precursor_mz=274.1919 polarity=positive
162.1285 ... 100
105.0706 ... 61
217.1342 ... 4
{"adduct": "[M+H]+", "candidate_formulas": "C16H23N3O (+1.9 ppm), C13H24FN3O2 (-2.3 ppm), C11H23F4N3 (+6.6 ppm); 6 CHNOPSFCl formulas within 10 ppm", "formula": "C16H23N3O", "smiles": "CCN(Cc1nnc(C(C)C)o1)Cc1ccccc1C", "instrument": "Bruker timsTOF Pro 2", "collision_energy": "20 eV", "ccs": "168.6"}
